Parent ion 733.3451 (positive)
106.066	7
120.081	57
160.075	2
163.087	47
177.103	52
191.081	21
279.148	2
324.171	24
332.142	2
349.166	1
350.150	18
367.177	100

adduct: [2M+H]+
formula: C20H22N4O3
fragments: 367.177 C20H23N4O3+, 350.150 C20H20N3O3+, 324.171 C19H22N3O2+, 191.081 C10H11N2O2+, 177.103 C10H13N2O+, 163.087 C9H11N2O+, 120.081 C8H10N+, 106.066 C7H8N+
diagnostic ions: 120.081 = phenylalanine immonium
rdbe: 12
smiles: NC(=O)NC(Cc1ccccc1)C(=O)NC1CCN(c2ccccc2)C1=O
name: 2-(carbamoylamino)-N-(2-oxo-1-phenylpyrrolidin-3-yl)-3-phenylpropanamide
instrument: Bruker timsTOF Pro 2
collision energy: stepped 20/40/60 eV
ccs: 258.2
